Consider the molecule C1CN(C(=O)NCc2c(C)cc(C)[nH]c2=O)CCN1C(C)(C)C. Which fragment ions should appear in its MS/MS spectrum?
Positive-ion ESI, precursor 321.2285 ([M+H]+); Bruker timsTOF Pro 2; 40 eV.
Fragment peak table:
LOW ABUNDANCE: m/z 86.0975
LESS ABUNDANT: m/z 87.0929; 135.0447; 143.1556; 108.0822
ABUNDANT: m/z 136.0764
CCS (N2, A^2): 183.5
